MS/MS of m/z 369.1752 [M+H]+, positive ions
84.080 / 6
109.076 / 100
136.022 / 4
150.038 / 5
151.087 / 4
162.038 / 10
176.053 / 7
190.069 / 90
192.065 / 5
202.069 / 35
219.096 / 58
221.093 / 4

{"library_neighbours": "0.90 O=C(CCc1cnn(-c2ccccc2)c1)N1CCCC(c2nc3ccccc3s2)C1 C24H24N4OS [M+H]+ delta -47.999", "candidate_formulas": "C20H24N4OS (+2.3 ppm), C19H29ClN2OS (-2.7 ppm), C13H21FN10S (+6.5 ppm), C9H21F5N8O2 (-7.7 ppm); 70 CHNOPSFCl formulas within 10 ppm", "formula": "C20H24N4OS", "rdbe": "11", "smiles": "Cc1nn(C)cc1CCC(=O)N1CCCC(c2nc3ccccc3s2)C1", "name": "1-[3-(1,3-benzothiazol-2-yl)piperidin-1-yl]-3-(1,3-dimethyl-1H-pyrazol-4-yl)propan-1-one", "instrument": "Bruker timsTOF Pro 2", "collision_energy": "40 eV", "ccs": "178.1"}
